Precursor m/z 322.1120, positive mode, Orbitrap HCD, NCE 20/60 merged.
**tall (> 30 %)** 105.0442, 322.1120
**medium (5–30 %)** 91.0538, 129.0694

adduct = [M+H]+
formula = C17H15N5S
diagnostic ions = 91.0538 = benzyl/tropylium
smiles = C(CCc1nn2c(-c3cccnc3)nnc2s1)c1ccccc1
